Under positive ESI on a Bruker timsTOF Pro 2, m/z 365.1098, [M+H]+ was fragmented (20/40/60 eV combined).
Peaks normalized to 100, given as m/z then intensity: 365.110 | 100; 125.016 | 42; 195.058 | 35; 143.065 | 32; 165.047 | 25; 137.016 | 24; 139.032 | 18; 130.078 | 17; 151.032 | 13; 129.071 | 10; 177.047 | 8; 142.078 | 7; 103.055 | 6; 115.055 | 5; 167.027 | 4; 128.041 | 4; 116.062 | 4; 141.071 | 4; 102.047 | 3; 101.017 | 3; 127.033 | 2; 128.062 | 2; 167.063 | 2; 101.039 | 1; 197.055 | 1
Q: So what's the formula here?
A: C18H21ClN2O2S
Q: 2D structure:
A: CC(C)c1cnc(NC(=O)C2(c3ccc(Cl)cc3)CCOCC2)s1
